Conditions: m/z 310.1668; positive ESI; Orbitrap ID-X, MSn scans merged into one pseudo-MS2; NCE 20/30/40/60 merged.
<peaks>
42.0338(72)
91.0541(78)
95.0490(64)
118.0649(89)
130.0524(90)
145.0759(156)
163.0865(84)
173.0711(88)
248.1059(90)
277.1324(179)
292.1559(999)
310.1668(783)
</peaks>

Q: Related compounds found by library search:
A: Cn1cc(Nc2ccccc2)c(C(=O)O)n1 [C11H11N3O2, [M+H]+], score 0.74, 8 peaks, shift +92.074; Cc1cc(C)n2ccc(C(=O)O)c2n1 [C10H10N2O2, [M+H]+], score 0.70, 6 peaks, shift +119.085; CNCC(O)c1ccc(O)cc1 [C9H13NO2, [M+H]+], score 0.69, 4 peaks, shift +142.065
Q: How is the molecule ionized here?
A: [M+H]+
Q: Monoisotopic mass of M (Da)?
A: 309.1590
Q: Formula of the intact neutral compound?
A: C17H19N5O
Q: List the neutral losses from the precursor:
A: H2O (water) to 292.1559
Q: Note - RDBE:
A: 11
Q: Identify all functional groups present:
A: amide; aniline nitrogen; nitrile; benzene ring; pyrazole
Q: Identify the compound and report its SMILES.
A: Cc1c(NC(=O)c2cc(C#N)cc(N(C)C)c2)n[nH]c1C1CC1
